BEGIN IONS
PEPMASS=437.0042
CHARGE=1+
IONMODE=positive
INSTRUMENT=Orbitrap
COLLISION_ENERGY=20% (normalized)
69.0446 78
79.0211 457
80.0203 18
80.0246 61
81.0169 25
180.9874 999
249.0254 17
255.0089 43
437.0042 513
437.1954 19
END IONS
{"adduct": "[M+H]+", "formula": "C20H15Cl3N2OS", "fragments": "255.0089 C11H9Cl2N2O+; 180.9874 C9H6ClS+; 69.0446 C3H5N2+", "class": "Organoheterocyclic compounds > Benzothiophenes > 1-benzothiophenes", "smiles": "Clc1ccc(C(Cn2ccnc2)OCc2csc3c(Cl)cccc23)c(Cl)c1", "name": "Sertaconazole"}
